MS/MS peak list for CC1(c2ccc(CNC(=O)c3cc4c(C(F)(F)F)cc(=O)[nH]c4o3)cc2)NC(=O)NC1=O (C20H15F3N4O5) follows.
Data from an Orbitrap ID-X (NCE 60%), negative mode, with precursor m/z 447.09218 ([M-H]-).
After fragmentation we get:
41.99807	30
134.00415	5
154.01037	77
154.99435	3
158.02161	20
159.00570	11
161.01514	3
173.00869	8
174.01648	69
182.00523	7
201.00356	3
202.01142	100
216.99863	2
245.01718	4
361.08017	4
376.09134	5
